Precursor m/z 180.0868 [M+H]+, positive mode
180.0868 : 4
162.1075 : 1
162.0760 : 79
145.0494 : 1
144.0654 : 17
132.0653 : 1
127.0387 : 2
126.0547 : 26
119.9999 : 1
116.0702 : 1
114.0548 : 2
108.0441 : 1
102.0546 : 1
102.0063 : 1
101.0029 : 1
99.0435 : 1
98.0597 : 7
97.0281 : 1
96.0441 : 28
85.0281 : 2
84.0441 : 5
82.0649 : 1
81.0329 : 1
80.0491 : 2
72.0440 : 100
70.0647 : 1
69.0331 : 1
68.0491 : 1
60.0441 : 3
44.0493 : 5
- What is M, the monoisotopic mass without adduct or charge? 179.0794
- Chemical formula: C6H13NO5
- Losses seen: H2O (water) to 162.0760, H4O2 (two waters) to 144.0654
- What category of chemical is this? Organooxygen compounds / Carbohydrates and carbohydrate conjugates
- Compound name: D-Galactosamine
- Propose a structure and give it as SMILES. NC1C(O)OC(CO)C(O)C1O
- MS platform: Orbitrap ID-X
- Energy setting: 15% (normalized)
